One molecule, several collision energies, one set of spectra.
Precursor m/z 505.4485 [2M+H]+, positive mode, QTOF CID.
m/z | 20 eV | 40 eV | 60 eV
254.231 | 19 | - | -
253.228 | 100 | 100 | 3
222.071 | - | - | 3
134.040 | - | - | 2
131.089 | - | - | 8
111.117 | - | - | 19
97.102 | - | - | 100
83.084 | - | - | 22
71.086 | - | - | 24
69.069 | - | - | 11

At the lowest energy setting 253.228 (C15H29N2O+) is the base peak; at the highest, 97.102 (C7H13+) is.
Question: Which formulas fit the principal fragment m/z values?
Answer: 253.228 C15H29N2O+; 111.117 C8H15+; 97.102 C7H13+; 83.084 C6H11+; 71.086 C5H11+; 69.069 C5H9+
Question: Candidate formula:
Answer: C15H28N2O
Question: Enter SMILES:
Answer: CCC(C)(C)C1CCC(NC(=O)NC2CC2)CC1
